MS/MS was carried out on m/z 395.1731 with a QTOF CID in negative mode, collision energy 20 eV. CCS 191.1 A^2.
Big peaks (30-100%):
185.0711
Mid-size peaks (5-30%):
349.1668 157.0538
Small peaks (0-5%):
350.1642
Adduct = [M+HCOO]-
Neutral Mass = 350.1743
Candidate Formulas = C20H22N4O2 (+1.8 ppm), C12H26N6O4S (+3.6 ppm), C12H26F4N4OS (-4.1 ppm), C9H24F2N6O6 (+6.7 ppm); 49 CHNOPSFCl formulas within 10 ppm
Formula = C20H22N4O2
Precursor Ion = C21H23N4O4-
Smiles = N#CC1CCC(CNC(=O)Cn2nc(-c3ccccc3)ccc2=O)CC1
